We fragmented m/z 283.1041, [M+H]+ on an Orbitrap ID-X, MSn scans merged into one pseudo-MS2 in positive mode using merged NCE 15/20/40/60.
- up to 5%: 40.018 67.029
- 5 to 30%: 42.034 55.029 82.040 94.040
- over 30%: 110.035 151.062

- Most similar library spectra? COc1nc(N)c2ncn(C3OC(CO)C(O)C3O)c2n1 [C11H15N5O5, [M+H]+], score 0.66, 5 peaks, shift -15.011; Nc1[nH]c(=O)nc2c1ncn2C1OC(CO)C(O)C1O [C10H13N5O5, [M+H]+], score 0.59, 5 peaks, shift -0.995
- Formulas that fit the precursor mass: C11H14N4O5 (+1.4 ppm), C12H18N4S2 (-1.6 ppm), C14H19ClN2S (+3.8 ppm), C9H19N2O6P (-4.4 ppm); 14 CHNOPSFCl formulas within 5 ppm
- Elemental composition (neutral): C11H14N4O5
- MS2 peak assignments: 151.062 C6H7N4O+
- Structure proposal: OC1C(O)C(CO)OC1n1cnc2c(=O)n(C)cnc21
- Identity: 1-Methylinosine
